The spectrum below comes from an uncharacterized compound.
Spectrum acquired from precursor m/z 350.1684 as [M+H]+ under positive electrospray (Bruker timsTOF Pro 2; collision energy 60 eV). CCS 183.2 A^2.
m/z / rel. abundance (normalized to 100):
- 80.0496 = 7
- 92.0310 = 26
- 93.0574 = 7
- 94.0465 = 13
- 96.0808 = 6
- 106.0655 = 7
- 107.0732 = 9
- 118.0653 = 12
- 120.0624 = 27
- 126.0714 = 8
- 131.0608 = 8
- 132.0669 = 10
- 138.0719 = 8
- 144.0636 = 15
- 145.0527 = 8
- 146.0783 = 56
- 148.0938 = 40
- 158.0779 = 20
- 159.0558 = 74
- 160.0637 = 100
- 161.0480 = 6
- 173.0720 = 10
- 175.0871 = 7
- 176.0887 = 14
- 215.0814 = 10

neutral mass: 349.1602
precursor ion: C18H22F2N3O2+
fragments: 176.0887 C8H12F2NO+, 159.0558 C9H7N2O+, 158.0779 C8H10F2N+, 148.0938 C7H12F2N+, 146.0783 C7H10F2N+, 144.0636 C7H8F2N+, 120.0624 C5H8F2N+, 92.0310 C3H4F2N+
formula: C18H21F2N3O2
rdbe: 9
groups: amide, methoxy, tertiary amine, benzene ring, pyridine, piperidine
smiles: COc1ccc(NC(=O)C2CCN(CC(F)F)CC2)c2cccnc12
